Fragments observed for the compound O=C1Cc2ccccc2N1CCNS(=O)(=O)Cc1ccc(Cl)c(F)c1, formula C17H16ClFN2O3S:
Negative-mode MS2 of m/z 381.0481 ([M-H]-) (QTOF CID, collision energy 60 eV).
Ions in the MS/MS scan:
low (≤ 5 %): [141.999 / 128.991 / 146.060]
mid (5–30 %): [116.050 / 78.973 / 158.059]
high (> 30 %): [132.045 / 144.045 / 175.087 / 131.037]
Collision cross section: 174.9
